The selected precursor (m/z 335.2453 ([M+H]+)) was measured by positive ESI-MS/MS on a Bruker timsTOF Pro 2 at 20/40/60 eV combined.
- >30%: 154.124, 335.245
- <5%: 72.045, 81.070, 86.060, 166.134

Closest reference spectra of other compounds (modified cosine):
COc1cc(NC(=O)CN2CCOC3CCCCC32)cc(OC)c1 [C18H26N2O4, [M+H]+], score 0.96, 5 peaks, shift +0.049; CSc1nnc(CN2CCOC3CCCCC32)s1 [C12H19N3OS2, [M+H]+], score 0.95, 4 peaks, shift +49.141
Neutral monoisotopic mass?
334.2369
What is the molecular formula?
C18H30N4O2
Precursor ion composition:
C18H31N4O2+
Structure, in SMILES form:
n1(C)nc(C(C)(C)C)cc1NC(=O)CN1CCOC2CCCCC21
